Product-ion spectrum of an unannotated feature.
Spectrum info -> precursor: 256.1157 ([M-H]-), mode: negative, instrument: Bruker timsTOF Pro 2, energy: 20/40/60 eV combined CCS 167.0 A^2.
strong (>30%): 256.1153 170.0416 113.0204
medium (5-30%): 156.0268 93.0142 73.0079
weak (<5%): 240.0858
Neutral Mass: 257.1227
Fragments: 240.0858 C12H12F2NO2-, 156.0268 C7H4F2NO-, 113.0204 C6H3F2-, 93.0142 C6H2F-, 73.0079 C6H-
Formula: C13H17F2NO2
Rdbe: 5
Name: 3,4-difluoro-N-(2-hydroxy-2,3-dimethylbutyl)benzamide
Smiles: CC(C)C(C)(O)CNC(=O)c1ccc(F)c(F)c1
